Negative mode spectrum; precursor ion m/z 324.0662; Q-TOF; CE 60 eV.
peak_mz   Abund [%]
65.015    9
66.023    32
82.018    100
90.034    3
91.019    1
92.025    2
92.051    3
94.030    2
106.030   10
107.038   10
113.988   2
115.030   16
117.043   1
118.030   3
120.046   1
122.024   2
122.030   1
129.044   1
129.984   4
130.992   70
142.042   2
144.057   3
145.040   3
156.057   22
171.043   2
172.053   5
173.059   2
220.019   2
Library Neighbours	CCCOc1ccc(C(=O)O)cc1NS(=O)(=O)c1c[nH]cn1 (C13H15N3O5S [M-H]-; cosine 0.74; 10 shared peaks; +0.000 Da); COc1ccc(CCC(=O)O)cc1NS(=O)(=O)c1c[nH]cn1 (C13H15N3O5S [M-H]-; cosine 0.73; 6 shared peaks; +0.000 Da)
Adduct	[M-H]-
Neutral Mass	325.0732
Formula	C13H15N3O5S
Precursor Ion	C13H14N3O5S-
Fragments	130.992 C3H3N2O2S-, 107.038 C6H5NO-, 66.023 C3H2N2-
Groups	carboxylic acid, aniline nitrogen, sulfonamide, benzene ring, imidazole
Smiles	CCCOc1ccc(C(=O)O)cc1NS(=O)(=O)c1ncc[nH]1
Name	3-(1H-imidazole-2-sulfonamido)-4-propoxybenzoic acid
